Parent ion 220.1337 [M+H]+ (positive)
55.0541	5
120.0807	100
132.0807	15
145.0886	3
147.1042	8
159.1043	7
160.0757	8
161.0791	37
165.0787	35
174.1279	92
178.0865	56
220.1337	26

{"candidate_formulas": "C6H17N7S (-0.9 ppm), C13H17NO2 (+2.3 ppm), C10H18FNO3 (-3.0 ppm)", "formula": "C13H17NO2", "precursor_ion": "C13H18NO2+", "fragments": "178.0865 C10H12NO2+; 174.1279 C12H16N+; 165.0787 C9H11NO2+; 160.0757 C10H10NO+; 159.1043 C11H13N+; 147.1042 C10H13N+; 132.0807 C9H10N+; 120.0807 C8H10N+", "rdbe": "6", "class": "Phenylpropanoids and polyketides / Phenylpropanoic acids", "groups": "carboxylic acid, aniline nitrogen, benzene ring", "name": "alminoprofen", "smiles": "O=C(O)C(C)c1ccc(NCC(=C)C)cc1", "instrument": "Orbitrap ID-X", "collision_energy": "NCE 30%"}
